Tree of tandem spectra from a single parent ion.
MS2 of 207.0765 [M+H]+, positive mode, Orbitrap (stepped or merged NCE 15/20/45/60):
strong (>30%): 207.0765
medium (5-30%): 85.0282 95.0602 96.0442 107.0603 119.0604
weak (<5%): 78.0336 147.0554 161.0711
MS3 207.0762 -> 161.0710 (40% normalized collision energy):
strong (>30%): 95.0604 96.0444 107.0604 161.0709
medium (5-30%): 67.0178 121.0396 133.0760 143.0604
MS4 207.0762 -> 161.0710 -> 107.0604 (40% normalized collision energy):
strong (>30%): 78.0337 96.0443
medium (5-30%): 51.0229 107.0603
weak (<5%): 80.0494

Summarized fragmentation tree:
C10H11N2O3+ -(CH2O2)-> C9H9N2O+ -(C3H2O)-> C6H7N2+
Question: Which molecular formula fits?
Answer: C10H10N2O3
Question: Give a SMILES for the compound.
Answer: OC(=O)C1(C)CC(=O)N=C2C=CC=CN21
